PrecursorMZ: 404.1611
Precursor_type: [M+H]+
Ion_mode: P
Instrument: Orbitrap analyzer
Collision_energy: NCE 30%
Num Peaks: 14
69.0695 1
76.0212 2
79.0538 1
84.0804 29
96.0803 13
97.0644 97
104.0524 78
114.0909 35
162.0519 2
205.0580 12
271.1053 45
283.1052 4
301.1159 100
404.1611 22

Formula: C18H24F3N3O2S
Smiles: O=C(NCC1(N2CCSCC2)CCOCC1)Nc1cccc(C(F)(F)F)c1
